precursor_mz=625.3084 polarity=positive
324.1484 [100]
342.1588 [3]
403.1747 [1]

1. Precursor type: [2M+Na]+
2. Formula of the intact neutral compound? C17H20FN3O
3. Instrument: Bruker timsTOF Pro 2
4. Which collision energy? 40 eV
5. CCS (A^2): 263.6
